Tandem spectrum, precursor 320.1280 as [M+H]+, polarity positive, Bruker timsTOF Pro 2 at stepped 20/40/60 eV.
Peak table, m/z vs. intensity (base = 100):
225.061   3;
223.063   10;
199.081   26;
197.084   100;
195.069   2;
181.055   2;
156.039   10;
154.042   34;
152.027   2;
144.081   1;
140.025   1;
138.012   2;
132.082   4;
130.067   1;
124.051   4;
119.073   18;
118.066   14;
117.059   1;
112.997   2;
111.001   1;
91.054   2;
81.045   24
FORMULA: C15H18ClN5O
GROUPS: aniline nitrogen; urea; benzene ring; piperazine; pyrazole; aryl chloride
SMILES: O=C(NCc1cc[nH]n1)N1CCN(c2cccc(Cl)c2)CC1
